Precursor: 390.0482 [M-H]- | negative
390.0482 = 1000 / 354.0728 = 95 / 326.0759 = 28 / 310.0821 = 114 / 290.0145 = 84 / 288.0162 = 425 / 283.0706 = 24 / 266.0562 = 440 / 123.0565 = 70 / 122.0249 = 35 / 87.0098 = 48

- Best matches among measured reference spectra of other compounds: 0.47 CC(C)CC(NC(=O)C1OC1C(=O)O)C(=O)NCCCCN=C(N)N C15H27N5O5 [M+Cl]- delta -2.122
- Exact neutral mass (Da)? 391.0547
- What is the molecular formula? C15H13ClF3N3O4
- What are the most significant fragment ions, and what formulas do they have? 354.0728 C15H11F3N3O4-, 310.0821 C14H11F3N3O2-, 288.0162 C11H6ClF3N3O-
- Structure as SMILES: CC(O)(CNc1cnn(-c2cccc(C(F)(F)F)c2)c(=O)c1Cl)C(=O)O
- MS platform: Bruker timsTOF Pro 2
- CE: 20 eV
- CCS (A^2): 188.0
